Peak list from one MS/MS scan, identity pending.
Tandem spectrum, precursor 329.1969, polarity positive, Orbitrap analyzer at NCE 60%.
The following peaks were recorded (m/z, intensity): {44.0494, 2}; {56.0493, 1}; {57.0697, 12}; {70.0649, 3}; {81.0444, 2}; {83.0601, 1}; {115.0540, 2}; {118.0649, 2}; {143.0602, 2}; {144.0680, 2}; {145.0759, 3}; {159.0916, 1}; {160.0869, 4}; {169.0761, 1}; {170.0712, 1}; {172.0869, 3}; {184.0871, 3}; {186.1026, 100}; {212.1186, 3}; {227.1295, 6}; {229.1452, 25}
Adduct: [M+H]+
Precursor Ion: C18H25N4O2+
Fragments: 229.1452 C13H17N4+; 227.1295 C13H15N4+; 186.1026 C11H12N3+; 160.0869 C9H10N3+; 57.0697 C4H9+
Formula: C18H24N4O2
Groups: aniline nitrogen, carbamate, benzene ring, piperazine, pyrazole
Smiles: C1CN(c2cc(-c3ccccc3)[nH]n2)CCN1C(=O)OC(C)(C)C
